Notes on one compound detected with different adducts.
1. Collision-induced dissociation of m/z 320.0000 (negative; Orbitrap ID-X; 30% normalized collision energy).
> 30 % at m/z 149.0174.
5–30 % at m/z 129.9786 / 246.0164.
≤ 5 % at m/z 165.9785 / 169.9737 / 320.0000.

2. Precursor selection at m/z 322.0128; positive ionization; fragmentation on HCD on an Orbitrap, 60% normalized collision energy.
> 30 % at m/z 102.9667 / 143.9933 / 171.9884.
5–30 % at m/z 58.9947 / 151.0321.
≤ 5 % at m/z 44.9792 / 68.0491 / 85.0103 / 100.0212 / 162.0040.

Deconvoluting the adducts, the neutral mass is 321.0073 from 320.0000 as [M-H]-; 321.0055 from 322.0128 as [M+H]+.
1. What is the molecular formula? C13H11N3OS3
2. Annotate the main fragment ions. from the [M-H]- precursor, 149.0174 C7H5N2S-; 129.9786 C4H4NS2-
3. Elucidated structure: Cc1csc(SCC(=O)Nc2nc3ccccc3s2)n1
